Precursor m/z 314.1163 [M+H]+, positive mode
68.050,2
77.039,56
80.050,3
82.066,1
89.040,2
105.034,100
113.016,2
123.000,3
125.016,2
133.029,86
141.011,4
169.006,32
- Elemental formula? C15H20ClNO4
- Translate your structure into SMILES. COCC1CC(OC)CN1Cc1cccc(C(=O)O)c1Cl
- Instrument: Bruker timsTOF Pro 2
- Collision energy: 60 eV
- Collision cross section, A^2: 166.0
